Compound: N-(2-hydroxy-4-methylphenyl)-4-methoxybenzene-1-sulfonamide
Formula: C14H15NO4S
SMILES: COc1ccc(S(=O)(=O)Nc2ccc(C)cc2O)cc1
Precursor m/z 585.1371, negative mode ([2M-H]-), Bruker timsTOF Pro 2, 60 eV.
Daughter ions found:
Tall: [171.0124]
Medium: [107.0503 108.0207]
Short: [155.9882]
